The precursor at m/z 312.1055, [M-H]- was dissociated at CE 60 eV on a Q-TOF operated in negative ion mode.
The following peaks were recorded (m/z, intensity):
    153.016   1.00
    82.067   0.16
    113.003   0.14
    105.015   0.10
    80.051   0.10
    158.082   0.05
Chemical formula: C15H17F2NO4. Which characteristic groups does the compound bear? carboxylic acid, amide, methoxy, benzene ring, pyrrolidine, aryl fluoride. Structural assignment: COCC1(C(=O)O)CCCN1C(=O)Cc1c(F)cccc1F. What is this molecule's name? 1-[2-(2,6-difluorophenyl)acetyl]-2-(methoxymethyl)pyrrolidine-2-carboxylic acid.
